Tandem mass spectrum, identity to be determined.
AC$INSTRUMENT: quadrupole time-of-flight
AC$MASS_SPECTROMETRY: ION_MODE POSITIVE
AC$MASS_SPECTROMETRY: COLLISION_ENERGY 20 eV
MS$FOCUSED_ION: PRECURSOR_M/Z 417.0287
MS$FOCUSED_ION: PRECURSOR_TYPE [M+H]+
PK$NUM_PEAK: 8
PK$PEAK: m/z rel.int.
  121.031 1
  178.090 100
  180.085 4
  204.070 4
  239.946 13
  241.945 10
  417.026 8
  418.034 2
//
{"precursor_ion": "C16H19BrFN2O3S+", "formula": "C16H18BrFN2O3S", "rdbe": "8", "groups": "amide, sulfone, benzene ring, indole, aryl fluoride, aryl bromide", "smiles": "C(C(C)N(C(=O)c1cc2c(F)cc(Br)cc2[nH]1)C1CC1)S(C)(=O)=O"}
